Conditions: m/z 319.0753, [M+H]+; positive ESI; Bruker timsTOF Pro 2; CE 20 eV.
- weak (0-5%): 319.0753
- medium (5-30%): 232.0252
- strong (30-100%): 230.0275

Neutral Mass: 318.0674
Formula: C15H14N2O4S
Fragments: 230.0275 C12H8NO2S+
Rdbe: 10
Groups: ester; amide; methoxy; benzene ring; thiophene
Smiles: COC(=O)CNC(=O)c1cccc(NC(=O)c2cccs2)c1
